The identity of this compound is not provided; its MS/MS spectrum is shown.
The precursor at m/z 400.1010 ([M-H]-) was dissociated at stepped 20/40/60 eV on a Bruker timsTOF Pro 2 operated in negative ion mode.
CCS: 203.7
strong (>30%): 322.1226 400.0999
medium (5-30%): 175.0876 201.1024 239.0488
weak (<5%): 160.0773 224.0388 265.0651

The [M-H]- assignment implies a neutral mass of 400.1010 + 1.0073 = 401.1083 Da.
Formula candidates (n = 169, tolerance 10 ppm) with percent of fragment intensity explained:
C16H23N3O5S2 +0.9 ppm, 100%
C15H21FN5O3PS -1.0 ppm, 100%
C9H20F4N5O6P -1.1 ppm, 100%
C18H20N5O2PS +1.9 ppm, 100%
Fragment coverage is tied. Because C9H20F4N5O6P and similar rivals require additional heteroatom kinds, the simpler C16H23N3O5S2 is chosen (+0.9 ppm; RDBE 7).
Here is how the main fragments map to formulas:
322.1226 C15H20N3O3S-, loss of CH2O2S
265.0651 C12H13N2O3S-, loss of C4H9NO2S
239.0488 C10H11N2O3S-, loss of C6H11NO2S
224.0388 C10H10NO3S-, loss of C6H12N2O2S
160.0773 C10H10NO-, loss of C6H12N2O4S2
Putative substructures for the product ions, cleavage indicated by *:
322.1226 *N1CCC(NS(=O)(=O)c2ccc(N3CCCC3=O)cc2)CC1
239.0488 *NS(=O)(=O)c1ccc(N2CCCC2=O)cc1
224.0388 *S(=O)(=O)c1ccc(N2CCCC2=O)cc1
160.0773 *c1ccc(N2CCCC2=O)cc1
Which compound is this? N-(1-methanesulfonylpiperidin-4-yl)-4-(2-oxopyrrolidin-1-yl)benzene-1-sulfonamide, C16H23N3O5S2, SMILES O=C1CCCN1c1ccc(S(=O)(=O)NC2CCN(S(C)(=O)=O)CC2)cc1.
